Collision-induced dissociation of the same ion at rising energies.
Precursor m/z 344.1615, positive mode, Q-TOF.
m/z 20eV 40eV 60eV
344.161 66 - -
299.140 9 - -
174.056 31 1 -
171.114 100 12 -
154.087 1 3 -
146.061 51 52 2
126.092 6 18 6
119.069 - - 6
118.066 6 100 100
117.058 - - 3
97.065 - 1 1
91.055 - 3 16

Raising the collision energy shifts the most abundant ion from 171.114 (C8H15N2O2+) to 118.066 (C8H8N+).
{"adduct": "[M+H]+", "formula": "C18H21N3O4", "smiles": "NC(=O)C12CCOCC1CN(C(=O)CN1C(=O)Cc3ccccc31)C2", "name": "(3aR,7aR)-2-[2-(2-oxo-2,3-dihydro-1H-indol-1-yl)acetyl]-octahydropyrano[3,4-c]pyrrole-7a-carboxamide"}
